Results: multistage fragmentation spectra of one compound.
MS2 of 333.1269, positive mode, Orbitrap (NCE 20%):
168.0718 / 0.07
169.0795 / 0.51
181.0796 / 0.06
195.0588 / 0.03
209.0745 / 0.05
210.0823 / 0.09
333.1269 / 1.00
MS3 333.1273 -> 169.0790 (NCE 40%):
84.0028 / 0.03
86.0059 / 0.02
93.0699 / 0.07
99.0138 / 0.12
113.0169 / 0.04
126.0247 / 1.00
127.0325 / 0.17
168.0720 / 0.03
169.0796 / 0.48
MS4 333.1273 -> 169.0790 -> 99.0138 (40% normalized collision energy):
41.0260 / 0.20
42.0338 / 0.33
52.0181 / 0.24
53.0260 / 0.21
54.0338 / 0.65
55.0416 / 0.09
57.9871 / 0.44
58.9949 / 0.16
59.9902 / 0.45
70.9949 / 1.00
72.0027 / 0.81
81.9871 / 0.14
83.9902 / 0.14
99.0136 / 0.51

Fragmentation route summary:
C17H21N2O3S+ -(C9H8O3)-> C8H13N2S+ -(C4H8N)-> C4H5NS+
{"adduct": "[M+H]+", "formula": "C17H20N2O3S", "smiles": "COc1ccc(OCC(=O)Nc2nc3c(s2)CC(C)CC3)cc1"}
